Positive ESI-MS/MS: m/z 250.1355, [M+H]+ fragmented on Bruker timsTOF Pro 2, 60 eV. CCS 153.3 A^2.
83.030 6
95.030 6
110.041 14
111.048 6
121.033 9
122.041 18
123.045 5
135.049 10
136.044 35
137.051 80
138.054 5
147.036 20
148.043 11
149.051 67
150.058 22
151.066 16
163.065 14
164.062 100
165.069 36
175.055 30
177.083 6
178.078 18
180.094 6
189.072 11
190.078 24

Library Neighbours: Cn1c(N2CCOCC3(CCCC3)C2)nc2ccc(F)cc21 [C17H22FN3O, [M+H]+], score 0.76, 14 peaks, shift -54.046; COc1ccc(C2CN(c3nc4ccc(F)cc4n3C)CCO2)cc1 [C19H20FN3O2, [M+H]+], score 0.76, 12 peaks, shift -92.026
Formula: C13H16FN3O
Fragments: 190.078 C10H9FN3+; 164.062 C8H7FN3+; 149.051 C8H6FN2+; 137.051 C7H6FN2+; 136.044 C7H5FN2+
Smiles: CN(c1nc2ccc(F)cc2n1C)C1CCOC1
